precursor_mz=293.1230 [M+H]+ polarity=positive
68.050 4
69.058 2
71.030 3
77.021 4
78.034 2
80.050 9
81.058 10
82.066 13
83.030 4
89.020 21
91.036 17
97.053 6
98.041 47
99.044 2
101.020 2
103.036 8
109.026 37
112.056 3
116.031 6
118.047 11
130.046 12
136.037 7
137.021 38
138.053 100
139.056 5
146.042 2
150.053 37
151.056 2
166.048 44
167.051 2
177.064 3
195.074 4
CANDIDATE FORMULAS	C10H20ClF3N2O2 (-2.8 ppm), C13H24O3S2 (-3.3 ppm), C11H15F3N4O2 (+3.5 ppm), C13H21FO4S (+4.3 ppm), C16H18ClFN2 (+5.0 ppm); 26 CHNOPSFCl formulas within 10 ppm
FORMULA	C11H15F3N4O2
FRAGMENTS	166.048 C6H7F3NO+; 138.053 C5H7F3N+; 137.021 C5H4F3O+
SMILES	CCc1nc(CN2CC(C(N)=O)C(C(F)(F)F)C2)no1
INSTRUMENT	Bruker timsTOF Pro 2
COLLISION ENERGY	60 eV
